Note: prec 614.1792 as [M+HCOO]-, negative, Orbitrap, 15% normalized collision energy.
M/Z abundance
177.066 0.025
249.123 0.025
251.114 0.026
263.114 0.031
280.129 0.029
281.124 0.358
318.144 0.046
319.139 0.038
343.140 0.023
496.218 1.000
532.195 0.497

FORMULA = C25H33Cl2N5O6
SMILES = CCC1NC(=O)C2C(Cl)C(Cl)CN2C(=O)C(CC)NC(=O)CC(c2ccccc2)NC(=O)C(CO)NC1=O
NAME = actinc
MAIN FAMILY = Asteraceae
